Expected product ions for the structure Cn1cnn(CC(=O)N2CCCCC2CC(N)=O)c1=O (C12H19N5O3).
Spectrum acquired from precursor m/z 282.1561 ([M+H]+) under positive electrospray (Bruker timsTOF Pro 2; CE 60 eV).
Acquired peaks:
strong (>30%): 84.0813 [C5H10N+] 112.0512 [C4H6N3O+]
medium (5-30%): 79.0555 [C6H7+] 81.0708 [C6H9+]
weak (<5%): 80.0499 [C5H6N+] 82.0655 [C5H8N+] 94.0653 [C6H8N+] 95.0603 [C5H7N2+] 96.0099 [C4H2NO2+] 96.0804 [C6H10N+] 100.0510 [C3H6N3O+]
